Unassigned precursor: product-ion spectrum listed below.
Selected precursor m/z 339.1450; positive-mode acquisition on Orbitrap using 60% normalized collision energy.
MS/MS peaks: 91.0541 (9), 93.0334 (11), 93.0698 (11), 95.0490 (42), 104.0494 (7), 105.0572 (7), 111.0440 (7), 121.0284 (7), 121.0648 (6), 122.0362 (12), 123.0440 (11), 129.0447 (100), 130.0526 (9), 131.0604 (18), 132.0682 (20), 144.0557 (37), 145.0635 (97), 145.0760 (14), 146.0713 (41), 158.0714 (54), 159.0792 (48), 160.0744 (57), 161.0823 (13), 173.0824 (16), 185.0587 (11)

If [M+H]+ is correct, the neutral compound is 339.1450 - 1.0073 = 338.1377 Da.
Of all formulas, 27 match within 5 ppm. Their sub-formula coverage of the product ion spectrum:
C18H18N4O3 -0.5 ppm, 100%
C12H19N8O2P +2.6 ppm, 100%
C15H19FN4O4 -3.9 ppm, 100%
Rather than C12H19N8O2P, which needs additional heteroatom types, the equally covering C18H18N4O3 is selected (-0.5 ppm, RDBE 12).
Explaining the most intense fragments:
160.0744 C8H8N4+, loss of C10H11O3
159.0792 C9H9N3+, loss of C9H10NO3
158.0714 C9H8N3+, loss of C9H11NO3
146.0713 C8H8N3+, loss of C10H11NO3
145.0635 C8H7N3+, loss of C10H12NO3
144.0557 C8H6N3+, loss of C10H13NO3
132.0682 C8H8N2+, loss of C10H11N2O3
129.0447 C8H5N2+, loss of C10H14N2O3
95.0490 C6H7O+, loss of C12H12N4O2
Product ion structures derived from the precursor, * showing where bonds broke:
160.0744 *NN=C1N=C(N)c2ccccc21
146.0713 *N=C1N=C(N)c2ccccc21
145.0635 *N=C1N=C(N)c2ccccc21
144.0557 *N=C1N=C(N)c2ccccc21
Hence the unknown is CCOc1ccccc1OCC(=O)NN=C1N=C(N)c2ccccc21, corresponding to C18H18N4O3.
